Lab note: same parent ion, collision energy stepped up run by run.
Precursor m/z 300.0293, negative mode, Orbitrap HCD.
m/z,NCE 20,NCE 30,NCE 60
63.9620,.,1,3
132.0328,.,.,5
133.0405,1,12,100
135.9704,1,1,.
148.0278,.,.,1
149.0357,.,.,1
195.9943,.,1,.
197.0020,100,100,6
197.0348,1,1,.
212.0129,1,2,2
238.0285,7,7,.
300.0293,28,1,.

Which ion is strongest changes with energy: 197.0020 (C7H5N2O3S-) at the low end, 133.0405 (C7H5N2O-) at the high end.
Question: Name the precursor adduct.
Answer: [M-H]-
Question: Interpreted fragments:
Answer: 197.0020 C7H5N2O3S-, 133.0405 C7H5N2O-
Question: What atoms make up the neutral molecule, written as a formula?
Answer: C10H11N3O6S
Question: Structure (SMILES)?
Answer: O=C(O)C(CO)NS(=O)(=O)c1ccc2[nH]c(=O)[nH]c2c1
